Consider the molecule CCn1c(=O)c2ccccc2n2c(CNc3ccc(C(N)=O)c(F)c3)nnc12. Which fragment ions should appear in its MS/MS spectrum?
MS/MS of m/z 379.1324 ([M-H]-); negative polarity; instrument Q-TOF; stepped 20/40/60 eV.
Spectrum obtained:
minor	142.041, 69.046, 117.046 [C7H5N2-]
intermediate	165.047 [C8H6FN2O-], 379.133 [C19H16FN6O2-], 66.010
dominant	185.047 [C9H5N4O-], 213.078 [C11H9N4O-]
CCS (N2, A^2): 191.1
